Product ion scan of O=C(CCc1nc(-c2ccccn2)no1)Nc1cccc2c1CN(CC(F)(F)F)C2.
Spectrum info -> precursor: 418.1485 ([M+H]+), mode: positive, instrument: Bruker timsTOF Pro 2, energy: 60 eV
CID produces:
strong (>30%): 78.0343 120.0560
medium (5-30%): 121.0399 199.0604 215.0794
weak (<5%): 105.0452 110.0217 132.0809 142.0652 160.0759 174.0664 214.0715
Ion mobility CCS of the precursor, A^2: 180.4
